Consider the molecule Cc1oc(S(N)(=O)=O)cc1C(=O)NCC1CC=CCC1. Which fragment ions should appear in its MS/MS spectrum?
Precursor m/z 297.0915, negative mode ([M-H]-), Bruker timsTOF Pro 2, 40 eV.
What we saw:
mz,intensity,formula
77.965,55,NO2S-
79.980,100,H2NO2S-
81.035,15,C5H5O-
134.019,7,
216.102,4,C13H14NO2-
218.119,12,C13H16NO2-
Ion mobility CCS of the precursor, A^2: 181.5
